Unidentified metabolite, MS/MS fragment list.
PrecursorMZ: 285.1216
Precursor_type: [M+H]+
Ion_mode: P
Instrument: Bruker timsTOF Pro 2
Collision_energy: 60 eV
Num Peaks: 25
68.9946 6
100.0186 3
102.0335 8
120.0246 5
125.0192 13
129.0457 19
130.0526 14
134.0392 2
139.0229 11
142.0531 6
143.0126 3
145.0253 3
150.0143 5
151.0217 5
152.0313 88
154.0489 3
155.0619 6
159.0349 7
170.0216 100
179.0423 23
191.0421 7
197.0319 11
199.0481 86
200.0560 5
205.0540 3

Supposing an [M+H]+ ion, M works out to 285.1216 - 1.0073 = 284.1143 Da.
Formula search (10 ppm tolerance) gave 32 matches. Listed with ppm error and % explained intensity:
C14H15F3N2O +2.4 ppm, 95%
C12H12N8O +3.2 ppm, 89%
C11H16N4O5 +7.9 ppm, 86%
m/z 68.9946 unexplained by C12H12N8O; explained by C14H15F3N2O as CF3+.
Final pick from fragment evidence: C14H15F3N2O, at +2.4 ppm, RDBE 7.
Diagnostic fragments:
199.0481 C9H6F3N2+, loss of C5H10O
197.0319 C9H4F3N2+, loss of C5H12O
191.0421 C10H5F2N2+, loss of C4H11FO
170.0216 C8H3F3N+, loss of C6H13NO
159.0349 C9H4FN2+, loss of C5H12F2O
139.0229 C7H3F2N+, loss of C7H13FNO
130.0526 C8H6N2+, loss of C6H10F3O
125.0192 C7H3F2+, loss of C7H13FN2O
102.0335 C7H4N+, loss of C7H12F3NO
What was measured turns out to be COC1CCN(c2ccc(C#N)c(C(F)(F)F)c2)CC1, i.e. C14H15F3N2O.
